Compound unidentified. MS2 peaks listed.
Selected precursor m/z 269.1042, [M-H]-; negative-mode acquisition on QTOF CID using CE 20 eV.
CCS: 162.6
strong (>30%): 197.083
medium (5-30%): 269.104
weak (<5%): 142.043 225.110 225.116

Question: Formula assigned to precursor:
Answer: C14H13N4O2-
Question: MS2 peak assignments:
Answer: 197.083 C11H9N4-
Question: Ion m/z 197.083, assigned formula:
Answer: C11H9N4-
Question: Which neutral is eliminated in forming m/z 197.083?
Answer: C3H4O2
Question: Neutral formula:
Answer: C14H14N4O2
Question: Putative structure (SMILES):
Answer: Cc1nc2c3ccccc3nc(CCCC(=O)O)n2n1
Question: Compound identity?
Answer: 4-{2-methyl-[1,2,4]triazolo[1,5-c]quinazolin-5-yl}butanoic acid
